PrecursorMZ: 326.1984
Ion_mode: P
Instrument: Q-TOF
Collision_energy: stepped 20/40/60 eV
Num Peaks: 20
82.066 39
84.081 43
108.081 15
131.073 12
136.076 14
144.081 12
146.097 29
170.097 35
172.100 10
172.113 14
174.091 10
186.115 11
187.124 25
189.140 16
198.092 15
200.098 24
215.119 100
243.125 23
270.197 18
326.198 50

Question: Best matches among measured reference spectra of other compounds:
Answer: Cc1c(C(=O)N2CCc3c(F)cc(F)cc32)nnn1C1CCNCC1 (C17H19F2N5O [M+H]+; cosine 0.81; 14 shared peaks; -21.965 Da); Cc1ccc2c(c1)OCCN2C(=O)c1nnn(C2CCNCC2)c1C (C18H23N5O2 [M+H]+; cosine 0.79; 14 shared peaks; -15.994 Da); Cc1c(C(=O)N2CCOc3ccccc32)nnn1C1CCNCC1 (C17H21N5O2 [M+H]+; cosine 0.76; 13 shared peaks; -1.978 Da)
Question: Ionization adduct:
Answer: [M+H]+
Question: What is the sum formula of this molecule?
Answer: C18H23N5O
Question: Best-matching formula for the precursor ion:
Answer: C18H24N5O+
Question: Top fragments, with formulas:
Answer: 243.125 C13H15N4O+; 144.081 C10H10N+; 131.073 C9H9N+; 84.081 C5H10N+; 82.066 C5H8N+
Question: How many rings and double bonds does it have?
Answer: 10
Question: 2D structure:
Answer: Cc1cccc2c1CCN2C(=O)c1nnn(C2CCNCC2)c1C
